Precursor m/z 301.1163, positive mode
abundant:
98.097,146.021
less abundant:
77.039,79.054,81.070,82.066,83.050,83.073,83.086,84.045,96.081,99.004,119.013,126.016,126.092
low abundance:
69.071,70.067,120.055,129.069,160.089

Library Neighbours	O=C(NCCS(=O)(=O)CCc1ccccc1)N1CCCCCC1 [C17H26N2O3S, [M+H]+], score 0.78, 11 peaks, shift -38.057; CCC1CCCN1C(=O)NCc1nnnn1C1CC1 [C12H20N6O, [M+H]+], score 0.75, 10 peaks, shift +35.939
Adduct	[M+H]+
Neutral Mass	300.1086
Formula	C14H15F3N2O2
Diagnostic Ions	77.039 = phenyl
Smiles	O=C(Nc1cc(F)c(F)c(F)c1)C(=O)N1CCCCCC1
Name	2-(azepan-1-yl)-2-oxo-N-(3,4,5-trifluorophenyl)acetamide
Instrument	Bruker timsTOF Pro 2
Collision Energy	60 eV
Ccs	165.4
